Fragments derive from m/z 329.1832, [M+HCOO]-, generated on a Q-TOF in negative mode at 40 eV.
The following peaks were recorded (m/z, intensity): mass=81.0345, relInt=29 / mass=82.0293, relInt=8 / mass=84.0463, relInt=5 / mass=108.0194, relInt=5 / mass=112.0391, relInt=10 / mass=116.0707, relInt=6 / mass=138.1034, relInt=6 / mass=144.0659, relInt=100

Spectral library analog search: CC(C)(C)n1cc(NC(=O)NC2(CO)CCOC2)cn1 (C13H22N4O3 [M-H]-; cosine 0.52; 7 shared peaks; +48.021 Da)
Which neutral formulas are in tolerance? C13H24N4O3 (+0.6 ppm), C8H25ClN8O (+3.6 ppm), C11H21FN8 (-8.2 ppm), C9H20N10O (+10.0 ppm); 9 CHNOPSFCl formulas within 10 ppm
Best-fit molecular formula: C13H24N4O3
Fragment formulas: 144.0659 C6H10NO3-, 116.0707 C5H10NO2-, 112.0391 C5H6NO2-, 82.0293 C4H4NO-, 81.0345 C5H5O-
Write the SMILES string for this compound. COCCC(CO)NC(=O)Nc1cnn(C(C)(C)C)c1
